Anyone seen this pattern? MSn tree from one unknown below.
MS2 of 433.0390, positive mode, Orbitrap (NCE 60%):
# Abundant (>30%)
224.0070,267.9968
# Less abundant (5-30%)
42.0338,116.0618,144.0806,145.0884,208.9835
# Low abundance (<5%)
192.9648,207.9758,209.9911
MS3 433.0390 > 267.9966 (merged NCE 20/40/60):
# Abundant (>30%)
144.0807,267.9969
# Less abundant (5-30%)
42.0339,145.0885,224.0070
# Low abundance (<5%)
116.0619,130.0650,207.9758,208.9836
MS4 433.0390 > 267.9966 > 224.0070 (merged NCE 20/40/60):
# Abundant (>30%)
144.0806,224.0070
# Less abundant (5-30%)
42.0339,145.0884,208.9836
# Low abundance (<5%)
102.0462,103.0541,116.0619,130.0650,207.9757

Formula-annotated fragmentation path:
C19H18BrN2O5+ -(C8H7NO3)-> C11H11BrNO2+ -(CO2)-> C10H11BrN+
ADDUCT	[M+H]+
FORMULA	C19H17BrN2O5
SMILES	COC(=O)N1CCc2ccc(Br)cc2C1C(=O)Nc1ccc2c(c1)OCO2
